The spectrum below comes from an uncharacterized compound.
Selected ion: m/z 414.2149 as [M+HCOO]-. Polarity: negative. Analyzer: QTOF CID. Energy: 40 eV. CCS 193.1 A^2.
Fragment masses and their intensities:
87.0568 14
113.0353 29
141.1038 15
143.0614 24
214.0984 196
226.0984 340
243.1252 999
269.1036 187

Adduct [M+HCOO]- -> M = 414.2149 - 44.9982 = 369.2167 Da
Formula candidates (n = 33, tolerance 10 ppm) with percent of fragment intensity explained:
C11H29FN9O2P +0.3 ppm, 77%
C20H27N5O2 +0.6 ppm, 100%
C18H26F3N5 +7.2 ppm, 71%
C20H32FNO2S +7.9 ppm, 77%
Given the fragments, C20H27N5O2 is the most plausible formula (+0.6 ppm; RDBE 10).
Fragment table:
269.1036 C14H13N4O2-, loss of C7H15NO2
243.1252 C13H15N4O-, loss of C8H13NO3
226.0984 C13H12N3O-, loss of C8H16N2O3
214.0984 C12H12N3O-, loss of C9H16N2O3
Matched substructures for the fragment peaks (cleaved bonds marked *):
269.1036 *C(=O)NCCC(=O)NCc1ccc(-c2ccn[nH]2)cc1
243.1252 *NCCC(=O)NCc1ccc(-c2ccn[nH]2)cc1
226.0984 *CCC(=O)NCc1ccc(-c2ccn[nH]2)cc1
214.0984 *CC(=O)NCc1ccc(-c2ccn[nH]2)cc1
Identified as O=C(CCNC(=O)NC1CCCCC1)NCc1ccc(-c2ccn[nH]2)cc1 (molecular formula C20H27N5O2).
